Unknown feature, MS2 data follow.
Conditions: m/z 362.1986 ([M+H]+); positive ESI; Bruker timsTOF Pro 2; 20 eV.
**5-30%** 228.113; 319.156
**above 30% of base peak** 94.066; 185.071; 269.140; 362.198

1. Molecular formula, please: C21H23N5O
2. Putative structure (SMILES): Cc1cn(-c2ccccc2)nc1C(=O)N1CCN(Cc2cccnc2)CC1
